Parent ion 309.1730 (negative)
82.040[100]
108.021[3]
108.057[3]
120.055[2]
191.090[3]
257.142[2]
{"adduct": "[M-H]-", "neutral_mass": "310.1805", "formula": "C15H23FN4O2", "smiles": "O=C(CN1CC(F)CC1CO)Nc1ccnn1C1CCCC1", "instrument": "Bruker timsTOF Pro 2", "collision_energy": "60 eV", "ccs": "181.0"}
